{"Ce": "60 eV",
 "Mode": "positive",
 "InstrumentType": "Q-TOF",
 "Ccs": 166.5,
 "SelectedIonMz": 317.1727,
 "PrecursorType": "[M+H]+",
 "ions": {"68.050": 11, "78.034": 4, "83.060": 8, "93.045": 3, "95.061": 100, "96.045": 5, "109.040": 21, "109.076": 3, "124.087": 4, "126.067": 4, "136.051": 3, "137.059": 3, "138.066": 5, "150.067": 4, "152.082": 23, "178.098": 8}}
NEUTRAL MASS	316.1648
PRECURSOR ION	C15H21N6O2+
FRAGMENTS	152.082 C7H10N3O+, 109.040 C5H5N2O+, 95.061 C5H7N2+
FORMULA	C15H20N6O2
RDBE	9
GROUPS	amide; methoxy; aniline nitrogen; piperazine; pyrazole; pyrimidine
SMILES	COc1ccnc(N2CCN(C(=O)Cn3cc(C)cn3)CC2)n1
